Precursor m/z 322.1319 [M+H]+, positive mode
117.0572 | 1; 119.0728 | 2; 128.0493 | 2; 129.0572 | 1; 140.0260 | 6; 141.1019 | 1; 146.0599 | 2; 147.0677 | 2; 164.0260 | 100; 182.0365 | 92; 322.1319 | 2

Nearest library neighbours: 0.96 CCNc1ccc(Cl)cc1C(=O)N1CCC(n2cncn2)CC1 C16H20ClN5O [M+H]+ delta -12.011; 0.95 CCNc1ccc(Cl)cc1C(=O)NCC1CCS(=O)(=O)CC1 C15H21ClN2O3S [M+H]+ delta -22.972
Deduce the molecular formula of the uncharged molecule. C16H20ClN3O2
Key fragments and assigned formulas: 182.0365 C9H9ClNO+, 164.0260 C9H7ClN+, 140.0260 C7H7ClN+
Candidate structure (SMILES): CCNc1ccc(Cl)cc1C(=O)N1CCN(C2CC2)C(=O)C1
Instrument: Orbitrap ID-X
Collision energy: merged NCE 20/30/60
